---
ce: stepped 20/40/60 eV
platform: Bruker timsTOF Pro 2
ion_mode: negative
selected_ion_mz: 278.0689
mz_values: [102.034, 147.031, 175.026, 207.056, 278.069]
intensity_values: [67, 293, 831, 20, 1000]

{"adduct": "[M-H]-", "candidate_formulas": "C14H9N5O2 (+2.0 ppm), C14H17NOS2 (+3.7 ppm), C7H14FN7S2 (+9.2 ppm); 29 CHNOPSFCl formulas within 10 ppm", "formula": "C14H9N5O2", "precursor_ion": "C14H8N5O2-", "fragments": "175.026 C7H3N4O2-, 147.031 C6H3N4O-, 102.034 C7H4N-", "groups": "amide, nitrile, benzene ring, furan", "smiles": "N#Cc1ccc(C(=O)Nc2nnc(-c3ccoc3)[nH]2)cc1"}
